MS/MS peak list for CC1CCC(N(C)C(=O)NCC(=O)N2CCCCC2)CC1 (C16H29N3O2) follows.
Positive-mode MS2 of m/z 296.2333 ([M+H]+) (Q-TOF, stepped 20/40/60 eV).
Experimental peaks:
peakList:
  69.070: 3  # C5H9+
  84.081: 5  # C5H10N+
  86.097: 28  # C5H12N+
  97.101: 64  # C7H13+
  101.035: 8  # C3H5N2O2+
  112.076: 4  # C6H10NO+
  128.144: 19  # C8H18N+
  154.123: 20  # C9H16NO+
  169.098: 59  # C8H13N2O2+
  183.150: 3  # C10H19N2O+
  211.145: 100  # C11H19N2O2+
  296.233: 2  # C16H30N3O2+
